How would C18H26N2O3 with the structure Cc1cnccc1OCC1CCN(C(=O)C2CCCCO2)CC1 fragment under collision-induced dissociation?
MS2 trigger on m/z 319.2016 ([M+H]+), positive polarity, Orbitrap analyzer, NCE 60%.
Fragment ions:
- Intense: 85.064 [C5H9O+] 98.096 [C6H12N+]
- Moderate: 57.070 [C4H9+] 67.054 [C5H7+] 110.060 [C6H8NO+]
- Faint: 43.018 [C2H3O+] 44.049 [C2H6N+]
